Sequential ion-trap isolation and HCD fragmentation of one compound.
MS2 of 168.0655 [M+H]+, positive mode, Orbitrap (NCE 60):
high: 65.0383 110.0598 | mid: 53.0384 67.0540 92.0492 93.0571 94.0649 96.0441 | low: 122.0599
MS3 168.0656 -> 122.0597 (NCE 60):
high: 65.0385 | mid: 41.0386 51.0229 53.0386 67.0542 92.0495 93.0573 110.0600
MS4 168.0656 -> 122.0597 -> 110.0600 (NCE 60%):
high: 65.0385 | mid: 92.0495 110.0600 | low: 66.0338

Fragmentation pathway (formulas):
C8H10NO3+ -(CH2O2)-> C7H8NO+ -(C)-> C6H8NO+
{"formula": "C8H9NO3", "smiles": "Cc1cccn(CC(=O)O)c1=O", "name": "2-(3-methyl-2-oxo-1,2-dihydropyridin-1-yl)acetic acid"}
